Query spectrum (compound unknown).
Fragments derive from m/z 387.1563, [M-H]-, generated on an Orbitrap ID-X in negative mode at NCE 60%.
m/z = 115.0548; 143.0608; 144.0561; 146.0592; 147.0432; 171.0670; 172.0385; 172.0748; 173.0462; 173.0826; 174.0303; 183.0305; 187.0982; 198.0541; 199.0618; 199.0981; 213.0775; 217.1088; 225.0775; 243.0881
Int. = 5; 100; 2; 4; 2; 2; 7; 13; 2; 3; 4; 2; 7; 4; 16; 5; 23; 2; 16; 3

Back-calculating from [M-H]-, 387.1563 + 1.0073 yields a neutral mass of 388.1636 Da.
Considering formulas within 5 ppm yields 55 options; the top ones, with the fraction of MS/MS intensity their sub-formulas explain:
C16H21ClN10 -0.9 ppm, 95%
C21H20N6O2 -3.1 ppm, 100%
C12H22FN10O2P -3.4 ppm, 99%
The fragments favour C21H20N6O2 (-3.1 ppm; RDBE 15).
Consistent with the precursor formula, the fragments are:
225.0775 C12H9N4O-, loss of C9H10N2O
213.0775 C11H9N4O-, loss of C10H10N2O
199.0618 C10H7N4O-, loss of C11H12N2O
187.0982 C10H11N4-, loss of C11H8N2O2
172.0748 C9H8N4-, loss of C12H11N2O2
172.0385 C8H4N4O-, loss of C13H15N2O
143.0608 C9H7N2-, loss of C12H12N4O2
Assign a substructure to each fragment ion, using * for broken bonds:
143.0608 *c1cn[nH]c1-c1ccccc1
Match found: C21H20N6O2 / O=C(Nc1ccc2nc(N3CCOCC3)[nH]c2c1)c1cn[nH]c1-c1ccccc1
